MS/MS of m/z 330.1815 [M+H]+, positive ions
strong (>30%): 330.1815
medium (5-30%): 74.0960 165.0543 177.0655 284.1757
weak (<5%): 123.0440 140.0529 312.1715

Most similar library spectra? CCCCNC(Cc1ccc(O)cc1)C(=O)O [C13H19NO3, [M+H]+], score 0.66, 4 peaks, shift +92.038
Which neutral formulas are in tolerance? C18H23N3O3 (+0.9 ppm), C12H29Cl2N5O (-2.1 ppm), C17H28ClNO3 (-4.7 ppm); 18 CHNOPSFCl formulas within 5 ppm
Formula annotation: C18H23N3O3
Assign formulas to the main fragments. 312.1715 C18H22N3O2+, 284.1757 C17H22N3O+, 165.0543 C9H9O3+
functional_groups: carboxylic acid, amide, pyridine, piperidine, imidazole
Please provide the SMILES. Cc1cccc2nc(C(=O)N3CCCC(C(C)(C)C(=O)O)C3)cn12
What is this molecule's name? 2-methyl-2-(1-{5-methylimidazo[1,2-a]pyridine-2-carbonyl}piperidin-3-yl)propanoic acid
Which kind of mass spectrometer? Orbitrap ID-X
Collision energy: NCE 20%
